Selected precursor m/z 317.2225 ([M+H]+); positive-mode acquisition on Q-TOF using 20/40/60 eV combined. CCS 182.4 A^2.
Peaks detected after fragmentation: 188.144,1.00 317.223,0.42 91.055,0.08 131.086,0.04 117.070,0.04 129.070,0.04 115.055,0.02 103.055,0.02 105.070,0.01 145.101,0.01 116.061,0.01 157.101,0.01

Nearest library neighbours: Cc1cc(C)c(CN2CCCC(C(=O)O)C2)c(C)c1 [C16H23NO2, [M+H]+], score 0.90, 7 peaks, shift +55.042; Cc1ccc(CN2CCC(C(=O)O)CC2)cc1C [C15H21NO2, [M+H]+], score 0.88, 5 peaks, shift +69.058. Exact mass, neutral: 316.2151. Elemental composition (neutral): C19H28N2O2. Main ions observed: 188.144 C13H18N+; 131.086 C10H11+; 129.070 C10H9+; 117.070 C9H9+; 91.055 C7H7+. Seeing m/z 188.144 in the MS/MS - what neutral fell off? C6H11NO2. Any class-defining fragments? 91.055 = benzyl/tropylium. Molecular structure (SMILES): O=C(CCN1CCCC(c2ccccc2)CC1)N1CCOCC1.
